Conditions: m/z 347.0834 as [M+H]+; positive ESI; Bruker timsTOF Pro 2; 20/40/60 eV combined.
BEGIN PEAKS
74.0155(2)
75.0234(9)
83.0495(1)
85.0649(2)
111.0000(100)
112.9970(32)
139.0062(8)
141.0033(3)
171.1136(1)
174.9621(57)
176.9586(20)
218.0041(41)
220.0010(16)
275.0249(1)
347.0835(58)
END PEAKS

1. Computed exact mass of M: 346.0754
2. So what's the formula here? C14H19ClN2O4S
3. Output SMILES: CN(CC(=O)NCC1CCOC1)S(=O)(=O)c1ccc(Cl)cc1
